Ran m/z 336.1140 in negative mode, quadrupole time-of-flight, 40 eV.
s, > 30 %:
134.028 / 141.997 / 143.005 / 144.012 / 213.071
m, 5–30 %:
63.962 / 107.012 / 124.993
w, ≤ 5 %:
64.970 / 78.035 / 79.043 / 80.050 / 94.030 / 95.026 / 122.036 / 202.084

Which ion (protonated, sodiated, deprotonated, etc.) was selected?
[M-H]-
Which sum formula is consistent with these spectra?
C14H19N5O3S
Identify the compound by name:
1-methyl-N-(1-methyl-1H-pyrazol-4-yl)-4-(pyrrolidine-1-sulfonyl)-1H-pyrrole-2-carboxamide
Structural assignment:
c1(S(=O)(=O)N2CCCC2)cc(C(=O)Nc2cnn(C)c2)n(C)c1
